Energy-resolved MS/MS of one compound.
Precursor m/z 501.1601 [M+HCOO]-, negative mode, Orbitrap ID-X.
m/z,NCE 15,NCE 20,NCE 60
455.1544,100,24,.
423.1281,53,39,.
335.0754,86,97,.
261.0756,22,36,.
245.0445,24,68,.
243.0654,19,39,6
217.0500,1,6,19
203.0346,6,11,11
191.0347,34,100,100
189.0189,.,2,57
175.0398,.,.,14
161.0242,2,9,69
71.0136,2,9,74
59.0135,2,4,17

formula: C21H28O11
smiles: COc1cc2oc(=O)ccc2cc1C(OC1OC(CO)C(O)C(O)C1O)C(O)C(C)(C)O
